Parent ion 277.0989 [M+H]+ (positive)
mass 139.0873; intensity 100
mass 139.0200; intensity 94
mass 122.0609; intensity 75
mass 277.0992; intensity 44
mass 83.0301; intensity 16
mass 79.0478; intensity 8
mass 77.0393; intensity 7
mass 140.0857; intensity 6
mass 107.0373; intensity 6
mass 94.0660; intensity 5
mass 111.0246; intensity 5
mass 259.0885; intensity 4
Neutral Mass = 276.0910
Formula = C14H13FN2O3
Precursor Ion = C14H14FN2O3+
Fragments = 259.0885 C14H12FN2O2+, 139.0200 C7H4FO2+, 111.0246 C6H4FO+, 83.0301 C5H4F+
Smiles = COc1cccc(CNC(=O)c2c(O)cccc2F)n1
Instrument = Bruker timsTOF Pro 2
Collision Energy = 20/40/60 eV combined
Ccs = 159.0
